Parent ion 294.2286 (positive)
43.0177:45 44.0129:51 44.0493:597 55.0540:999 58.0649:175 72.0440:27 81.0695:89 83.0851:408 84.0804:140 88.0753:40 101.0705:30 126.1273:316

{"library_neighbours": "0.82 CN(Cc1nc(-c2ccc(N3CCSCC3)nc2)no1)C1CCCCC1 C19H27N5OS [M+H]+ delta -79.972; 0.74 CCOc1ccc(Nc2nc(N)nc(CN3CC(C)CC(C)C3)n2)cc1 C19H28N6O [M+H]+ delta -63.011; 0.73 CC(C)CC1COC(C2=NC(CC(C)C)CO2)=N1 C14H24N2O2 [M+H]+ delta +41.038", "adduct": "[M+H]+", "formula": "C15H27N5O", "groups": "amide", "smiles": "CCN(C(=O)Cn1nnnc1C(C)(C)C)C1CCCCC1", "instrument": "Orbitrap ID-X", "collision_energy": "60% (normalized)"}
